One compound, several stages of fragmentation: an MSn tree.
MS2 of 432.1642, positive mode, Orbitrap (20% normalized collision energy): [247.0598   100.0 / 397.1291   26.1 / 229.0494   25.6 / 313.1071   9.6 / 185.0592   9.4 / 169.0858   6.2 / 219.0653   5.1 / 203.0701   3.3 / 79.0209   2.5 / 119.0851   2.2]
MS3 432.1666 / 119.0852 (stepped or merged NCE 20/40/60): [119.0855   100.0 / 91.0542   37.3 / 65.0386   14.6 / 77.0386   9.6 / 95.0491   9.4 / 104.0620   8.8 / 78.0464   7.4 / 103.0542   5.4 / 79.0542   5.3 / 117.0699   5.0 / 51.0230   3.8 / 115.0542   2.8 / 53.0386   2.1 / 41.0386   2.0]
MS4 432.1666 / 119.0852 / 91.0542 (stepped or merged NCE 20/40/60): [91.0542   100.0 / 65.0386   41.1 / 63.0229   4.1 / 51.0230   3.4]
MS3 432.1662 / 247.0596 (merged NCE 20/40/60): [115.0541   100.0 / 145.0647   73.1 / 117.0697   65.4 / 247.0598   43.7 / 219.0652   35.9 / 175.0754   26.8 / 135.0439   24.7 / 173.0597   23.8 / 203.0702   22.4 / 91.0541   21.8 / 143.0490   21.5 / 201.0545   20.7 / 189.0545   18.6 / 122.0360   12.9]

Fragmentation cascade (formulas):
C22H26NO8+, minus C9H15NO3 gives C13H11O5+
{"adduct": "[M+NH4]+", "formula": "C22H22O8", "class": "Lignans, neolignans and related compounds > Lignan lactones > Podophyllotoxins", "np_class": "Shikimates and Phenylpropanoids; Lignans", "name": "podophyllotoxin", "smiles": "COc1cc(C2c3cc4c(cc3C(O)C3COC(=O)C23)OCO4)cc(OC)c1OC", "reported_from": "Sinopodophyllum hexandrum, Podophyllum peltatum, Dysosma pleiantha, among others"}
